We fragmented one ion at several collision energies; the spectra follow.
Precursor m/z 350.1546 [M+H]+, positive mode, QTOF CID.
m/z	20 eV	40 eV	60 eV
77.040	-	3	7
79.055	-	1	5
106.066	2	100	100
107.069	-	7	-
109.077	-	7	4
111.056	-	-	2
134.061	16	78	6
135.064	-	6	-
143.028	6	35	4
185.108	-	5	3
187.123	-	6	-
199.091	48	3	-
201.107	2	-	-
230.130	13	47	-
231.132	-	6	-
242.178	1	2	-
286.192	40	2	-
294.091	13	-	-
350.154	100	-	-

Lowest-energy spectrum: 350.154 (C17H24N3O3S+) on top. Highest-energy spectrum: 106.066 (C7H8N+) on top.
Peak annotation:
294.091 C13H16N3O3S+, 199.091 C9H15N2OS+, 143.028 C5H7N2OS+, 134.061 C8H8NO+, 106.066 C7H8N+
Determine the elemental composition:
C17H23N3O3S
Assigned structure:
Cc1nc(S(=O)(=O)Cc2ccc(C(N)=O)cc2)n(CC(C)C)c1C
Any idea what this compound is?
4-({[4,5-dimethyl-1-(2-methylpropyl)-1H-imidazol-2-yl]sulfonyl}methyl)benzamide
